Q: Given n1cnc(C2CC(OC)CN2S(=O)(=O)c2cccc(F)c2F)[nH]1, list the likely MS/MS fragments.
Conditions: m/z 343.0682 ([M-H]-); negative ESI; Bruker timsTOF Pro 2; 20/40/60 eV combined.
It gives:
Abundant, 30-100%	200.061 207.068 227.075 298.084 323.063
Less abundant, 5-30%	113.014 130.018 135.036 136.039 178.991 181.052 206.063
CCS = 238.8
